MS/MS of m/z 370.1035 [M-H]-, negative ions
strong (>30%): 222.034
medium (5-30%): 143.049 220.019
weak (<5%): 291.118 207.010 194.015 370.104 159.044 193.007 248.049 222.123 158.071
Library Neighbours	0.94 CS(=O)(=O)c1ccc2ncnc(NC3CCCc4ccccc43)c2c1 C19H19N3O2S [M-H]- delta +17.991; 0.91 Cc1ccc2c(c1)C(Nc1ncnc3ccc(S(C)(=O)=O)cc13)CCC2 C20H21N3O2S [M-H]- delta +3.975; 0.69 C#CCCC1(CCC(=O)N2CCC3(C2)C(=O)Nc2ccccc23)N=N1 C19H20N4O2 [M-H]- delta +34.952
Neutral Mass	371.1104
Formula	C19H18FN3O2S
Rdbe	12
Smiles	CS(=O)(=O)c1ccc2ncnc(NC3CCCc4cc(F)ccc43)c2c1
Name	N-(6-fluoro-1,2,3,4-tetrahydronaphthalen-1-yl)-6-methanesulfonylquinazolin-4-amine
Instrument	Bruker timsTOF Pro 2
Collision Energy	40 eV
Ccs	189.3
